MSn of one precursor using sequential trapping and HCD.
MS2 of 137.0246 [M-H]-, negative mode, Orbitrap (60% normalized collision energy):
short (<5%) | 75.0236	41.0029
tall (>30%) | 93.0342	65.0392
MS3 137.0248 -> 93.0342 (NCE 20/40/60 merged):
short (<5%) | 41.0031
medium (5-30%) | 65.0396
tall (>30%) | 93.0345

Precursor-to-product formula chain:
C7H5O3- -(CO2)-> C6H5O-
- What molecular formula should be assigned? C7H6O3
- What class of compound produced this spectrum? Benzene and substituted derivatives / Benzoic acids and derivatives
- Origin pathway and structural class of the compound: Shikimates and Phenylpropanoids / Phenolic acids (C6-C1)
- What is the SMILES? O=C(O)c1ccccc1O
- Name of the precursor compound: salicylic acid
